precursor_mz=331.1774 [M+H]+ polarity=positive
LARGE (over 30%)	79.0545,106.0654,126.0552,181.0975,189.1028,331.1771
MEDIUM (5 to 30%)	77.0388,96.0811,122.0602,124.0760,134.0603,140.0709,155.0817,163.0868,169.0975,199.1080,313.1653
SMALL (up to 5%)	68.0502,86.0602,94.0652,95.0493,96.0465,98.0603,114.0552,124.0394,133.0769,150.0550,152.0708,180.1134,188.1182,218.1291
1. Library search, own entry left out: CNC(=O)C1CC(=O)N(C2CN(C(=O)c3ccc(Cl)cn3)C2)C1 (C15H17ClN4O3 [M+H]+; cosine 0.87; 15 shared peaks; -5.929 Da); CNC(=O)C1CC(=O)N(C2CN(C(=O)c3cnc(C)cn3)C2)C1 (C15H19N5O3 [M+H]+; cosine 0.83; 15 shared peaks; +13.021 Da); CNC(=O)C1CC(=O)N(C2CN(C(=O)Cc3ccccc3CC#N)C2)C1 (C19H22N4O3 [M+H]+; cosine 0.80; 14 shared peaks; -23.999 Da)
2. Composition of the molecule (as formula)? C17H22N4O3
3. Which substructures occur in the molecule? amide, lactam, pyridine
4. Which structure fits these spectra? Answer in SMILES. CCc1cccc(C(=O)N2CC(N3CC(C(=O)NC)CC3=O)C2)n1
5. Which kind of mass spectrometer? Bruker timsTOF Pro 2
6. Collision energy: 20/40/60 eV combined
7. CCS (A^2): 174.9
